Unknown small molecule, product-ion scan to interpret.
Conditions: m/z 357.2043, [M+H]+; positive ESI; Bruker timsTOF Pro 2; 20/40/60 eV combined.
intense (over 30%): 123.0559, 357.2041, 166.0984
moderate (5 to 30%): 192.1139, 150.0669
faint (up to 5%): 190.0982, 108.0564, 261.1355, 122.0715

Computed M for [M+H]+: 357.2043 - 1.0073 = 356.1970
Candidates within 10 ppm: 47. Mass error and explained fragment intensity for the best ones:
C15H25FN6O3 -0.5 ppm, 100%
C16H29N4O3P -2.0 ppm, 100%
C18H24N6O2 +2.7 ppm, 100%
C13H25ClN10 +5.1 ppm, 100%
C17H28N2O6 +6.4 ppm, 100%
The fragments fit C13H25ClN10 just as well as C18H24N6O2, but the true formula is C18H24N6O2 (+2.7 ppm, RDBE 10).
Top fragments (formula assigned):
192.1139 C10H14N3O+, loss of C8H11N3O
190.0982 C10H12N3O+, loss of C8H13N3O
166.0984 C8H12N3O+, loss of C10H13N3O
150.0669 C7H8N3O+, loss of C11H17N3O
123.0559 C6H7N2O+, loss of C12H18N4O
Spectrum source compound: Cc1nn(C)cc1C(=O)N1CCOC(c2ccnc(N3CCCC3)n2)C1, C18H24N6O2.
